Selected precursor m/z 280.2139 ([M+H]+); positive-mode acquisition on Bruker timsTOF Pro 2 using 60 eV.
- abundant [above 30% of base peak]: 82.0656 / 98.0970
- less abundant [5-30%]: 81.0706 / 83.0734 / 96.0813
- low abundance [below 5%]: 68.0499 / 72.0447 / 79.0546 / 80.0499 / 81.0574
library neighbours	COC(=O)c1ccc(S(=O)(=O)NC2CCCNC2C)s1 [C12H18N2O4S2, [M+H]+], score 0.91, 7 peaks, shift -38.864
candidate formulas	C14H25N5O (+2.6 ppm), C12H30N3O2P (-3.4 ppm), C13H30ClN3O (-4.0 ppm); 6 CHNOPSFCl formulas within 10 ppm
formula	C14H25N5O
rdbe	5
groups	amide, secondary amine, pyrrolidine
smiles	CC(C)c1nncn1CCNC(=O)C1NCCC1(C)C
